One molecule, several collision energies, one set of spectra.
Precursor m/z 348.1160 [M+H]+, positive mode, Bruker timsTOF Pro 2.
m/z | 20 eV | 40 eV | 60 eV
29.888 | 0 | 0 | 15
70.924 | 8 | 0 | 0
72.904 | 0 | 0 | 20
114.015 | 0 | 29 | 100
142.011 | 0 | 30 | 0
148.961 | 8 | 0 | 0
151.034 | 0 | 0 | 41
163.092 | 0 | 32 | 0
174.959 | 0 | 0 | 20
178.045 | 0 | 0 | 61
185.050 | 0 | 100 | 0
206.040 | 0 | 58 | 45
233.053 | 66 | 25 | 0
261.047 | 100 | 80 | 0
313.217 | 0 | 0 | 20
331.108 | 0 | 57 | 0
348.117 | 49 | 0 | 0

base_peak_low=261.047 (C13H7F2N2O2+); base_peak_high=114.015 (C5H2F2N+)
Q: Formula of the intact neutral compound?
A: C17H15F2N3O3
Q: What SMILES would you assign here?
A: O=C(Nc1cccc(C(=O)N2CCOCC2)c1)c1ncc(F)cc1F
